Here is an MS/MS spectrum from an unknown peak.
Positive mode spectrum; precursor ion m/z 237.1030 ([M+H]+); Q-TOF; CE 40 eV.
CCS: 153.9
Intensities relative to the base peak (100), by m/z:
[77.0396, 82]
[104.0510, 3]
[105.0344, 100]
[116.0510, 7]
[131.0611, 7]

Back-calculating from [M+H]+, 237.1030 - 1.0073 yields a neutral mass of 236.0957 Da.
formula_candidates=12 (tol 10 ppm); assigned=C15H12N2O; error=+3.2 ppm; rdbe=11
Breaking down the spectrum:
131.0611 C8H7N2+, loss of C7H6O
116.0510 C8H6N+, loss of C7H7NO
105.0344 C7H5O+, loss of C8H8N2; benzoyl
77.0396 C6H5+, loss of C9H8N2O; phenyl
The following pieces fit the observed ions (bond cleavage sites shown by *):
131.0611 *Nc1ccc2[nH]ccc2c1
116.0510 *c1ccc2[nH]ccc2c1
105.0344 *C(=O)c1ccccc1
77.0396 *c1ccccc1
Our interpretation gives N-(1H-indol-5-yl)benzamide (C15H12N2O): O=C(Nc1ccc2[nH]ccc2c1)c1ccccc1
